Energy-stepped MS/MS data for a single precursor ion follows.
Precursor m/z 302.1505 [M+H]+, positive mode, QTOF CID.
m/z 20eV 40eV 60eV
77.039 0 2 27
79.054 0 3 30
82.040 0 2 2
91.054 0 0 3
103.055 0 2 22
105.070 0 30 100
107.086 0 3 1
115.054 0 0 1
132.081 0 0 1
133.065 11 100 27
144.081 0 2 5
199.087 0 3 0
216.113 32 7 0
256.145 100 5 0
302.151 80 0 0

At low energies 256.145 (C15H18N3O+) dominates the spectrum; 105.070 (C8H9+) does so at high energies.
Annotate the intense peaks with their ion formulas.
256.145 C15H18N3O+, 216.113 C12H14N3O+, 133.065 C9H9O+, 105.070 C8H9+, 103.055 C8H7+, 77.039 C6H5+
Based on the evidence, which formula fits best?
C16H19N3O3
Candidate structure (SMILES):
Cc1cc(C)cc(C(=O)Nc2cnn(C(C)(C)C(=O)O)c2)c1
